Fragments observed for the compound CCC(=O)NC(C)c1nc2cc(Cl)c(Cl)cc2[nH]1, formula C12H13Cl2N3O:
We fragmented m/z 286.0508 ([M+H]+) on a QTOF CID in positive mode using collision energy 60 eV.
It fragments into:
Masse 177.022 Int. 100 (C9H6ClN2+),
Masse 178.029 Int. 80,
Masse 152.014 Int. 72,
Masse 132.961 Int. 53,
Masse 159.972 Int. 29,
Masse 212.999 Int. 27 (C9H7Cl2N2+),
Masse 125.003 Int. 19,
Masse 142.053 Int. 18 (C9H6N2+),
Masse 186.983 Int. 17 (C7H5Cl2N2+),
Masse 123.996 Int. 15,
Masse 150.011 Int. 13,
Masse 123.000 Int. 8,
Masse 96.984 Int. 4,
Masse 115.041 Int. 3,
Masse 141.045 Int. 3 (C9H5N2+),
Masse 114.034 Int. 3
Collision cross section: 165.4
